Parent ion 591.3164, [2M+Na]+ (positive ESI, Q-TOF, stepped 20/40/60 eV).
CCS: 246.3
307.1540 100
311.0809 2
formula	C16H20N4O
precursor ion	C32H40N8NaO2+
fragments	307.1540 C16H20N4NaO+
smiles	Cc1n[nH]c(CC(=O)N2CC(C)(C)C2c2ccccc2)n1
name	1-(3,3-dimethyl-2-phenylazetidin-1-yl)-2-(3-methyl-1H-1,2,4-triazol-5-yl)ethan-1-one
